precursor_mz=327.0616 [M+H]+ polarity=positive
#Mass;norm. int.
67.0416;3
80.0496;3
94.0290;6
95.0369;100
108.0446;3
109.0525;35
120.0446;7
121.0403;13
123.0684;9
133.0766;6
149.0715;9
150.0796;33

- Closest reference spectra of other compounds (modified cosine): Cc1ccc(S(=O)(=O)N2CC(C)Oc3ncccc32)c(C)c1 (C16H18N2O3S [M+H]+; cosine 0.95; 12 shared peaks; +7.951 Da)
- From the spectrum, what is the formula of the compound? C14H12F2N2O3S
- What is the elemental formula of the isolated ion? C14H13F2N2O3S+
- Can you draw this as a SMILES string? CC1CN(S(=O)(=O)c2ccc(F)cc2F)c2cccnc2O1
- Known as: 1-(2,4-difluorobenzenesulfonyl)-3-methyl-1H,2H,3H-pyrido[2,3-b][1,4]oxazine
- MS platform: Bruker timsTOF Pro 2
- CE: 40 eV
- Collision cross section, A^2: 164.0
